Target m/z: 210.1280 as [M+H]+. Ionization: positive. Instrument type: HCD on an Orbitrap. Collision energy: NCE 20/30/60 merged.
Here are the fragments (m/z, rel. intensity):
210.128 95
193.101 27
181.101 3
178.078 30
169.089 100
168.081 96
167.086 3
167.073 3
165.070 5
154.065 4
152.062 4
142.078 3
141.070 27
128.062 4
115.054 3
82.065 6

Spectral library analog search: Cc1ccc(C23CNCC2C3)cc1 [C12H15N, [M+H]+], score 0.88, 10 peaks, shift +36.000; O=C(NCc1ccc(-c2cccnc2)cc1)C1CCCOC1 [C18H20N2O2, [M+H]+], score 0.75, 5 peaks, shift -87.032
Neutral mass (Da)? 209.1204
Top-ranked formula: C15H15N
What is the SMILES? N1CC2CC2(c2ccc3ccccc3c2)C1
Name: Centanafadine
